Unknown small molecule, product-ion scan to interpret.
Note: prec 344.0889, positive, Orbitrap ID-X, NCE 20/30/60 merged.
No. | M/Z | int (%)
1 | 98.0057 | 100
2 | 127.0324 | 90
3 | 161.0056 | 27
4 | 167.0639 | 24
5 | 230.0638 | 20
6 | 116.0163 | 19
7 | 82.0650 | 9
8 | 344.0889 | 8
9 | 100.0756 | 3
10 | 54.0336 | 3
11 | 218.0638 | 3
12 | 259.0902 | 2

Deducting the [M+H]+ adduct from the precursor gives 344.0889 - 1.0073 = 343.0816 Da.
5 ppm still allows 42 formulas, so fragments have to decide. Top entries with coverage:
C17H17N3OS2 +0.9 ppm, 100%
C16H19ClFNO2S +2.1 ppm, 100%
C14H18FN3O2S2 -2.4 ppm, 100%
C14H15F2N3O3S +4.1 ppm, 100%
Coverage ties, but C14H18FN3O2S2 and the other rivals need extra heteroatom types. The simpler C17H17N3OS2 is right (+0.9 ppm; RDBE 11).
Fragment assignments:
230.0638 C13H12NOS+, loss of C4H6N2S
167.0639 C8H11N2S+, loss of C9H7NOS
161.0056 C9H5OS+, loss of C8H13N3S
127.0324 C5H7N2S+, loss of C12H11NOS
98.0057 C4H4NS+, loss of C13H14N2OS
It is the C17H17N3OS2 compound drawn as O=C(NCC1CCN1Cc1nccs1)c1csc2ccccc12.
